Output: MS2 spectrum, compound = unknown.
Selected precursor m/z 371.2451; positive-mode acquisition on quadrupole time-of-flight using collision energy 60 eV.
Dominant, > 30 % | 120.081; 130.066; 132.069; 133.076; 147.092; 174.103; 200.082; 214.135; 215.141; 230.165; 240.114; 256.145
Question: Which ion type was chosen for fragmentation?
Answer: [M+H]+
Question: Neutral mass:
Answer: 370.2369
Question: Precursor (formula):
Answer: C21H31N4O2+
Question: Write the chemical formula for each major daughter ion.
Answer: 214.135 C13H16N3+; 200.082 C11H10N3O+; 174.103 C10H12N3+
Question: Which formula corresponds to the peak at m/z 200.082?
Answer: C11H10N3O+
Question: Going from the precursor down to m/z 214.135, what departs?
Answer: C8H15NO2
Question: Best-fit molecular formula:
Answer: C21H30N4O2
Question: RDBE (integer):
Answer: 9
Question: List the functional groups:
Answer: alcohol; urea; benzene ring; pyrazole
Question: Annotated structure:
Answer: Cc1ccccc1-n1nc(C(C)(C)C)cc1NC(=O)NCC1CCC(O)C1
